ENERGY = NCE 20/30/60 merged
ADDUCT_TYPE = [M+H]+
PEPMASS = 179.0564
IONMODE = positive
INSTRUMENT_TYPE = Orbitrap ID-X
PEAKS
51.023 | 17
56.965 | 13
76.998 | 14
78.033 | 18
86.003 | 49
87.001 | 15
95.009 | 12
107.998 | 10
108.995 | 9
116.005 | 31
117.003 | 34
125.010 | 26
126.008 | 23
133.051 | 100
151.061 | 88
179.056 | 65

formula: C7H6N4O2
fragments: 151.061 C6H7N4O+; 133.051 C6H5N4+
groups: carboxylic acid; pyrazole; pyrimidine
smiles: Cn1ncc2c(C(=O)O)ncnc21
name: 1-METHYL-1H-PYRAZOLO[3,4-D]PYRIMIDINE-4-CARBOXYLIC ACID
